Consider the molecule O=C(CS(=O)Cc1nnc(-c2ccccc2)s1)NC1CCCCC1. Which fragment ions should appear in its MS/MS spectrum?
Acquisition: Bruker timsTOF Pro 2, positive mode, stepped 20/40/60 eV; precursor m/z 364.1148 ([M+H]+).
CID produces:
+++ above 30% of base peak: [121.0113 176.0409 [C9H8N2S+] 177.0487 [C9H9N2S+] 193.0435 223.0003 [C9H7N2OS2+]]
++ 5-30%: [104.0501 105.9962 [C2H4NO2S+] 142.1235 [C8H16NO+] 172.0796 [C8H14NOS+] 175.0333 [C9H7N2S+] 188.0748 [C8H14NO2S+] 191.0283 346.1054 [C17H20N3OS2+]]
+ below 5%: [136.0220 [C7H6NS+] 219.0051 [C10H7N2S2+]]
